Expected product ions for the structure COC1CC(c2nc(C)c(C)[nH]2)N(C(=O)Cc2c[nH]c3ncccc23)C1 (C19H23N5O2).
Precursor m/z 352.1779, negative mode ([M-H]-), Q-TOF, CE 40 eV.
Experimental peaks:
Dominant, > 30 %: 129.045 135.092 162.103. Intermediate, 5–30 %: 131.061 145.076 157.042 160.088 194.128.
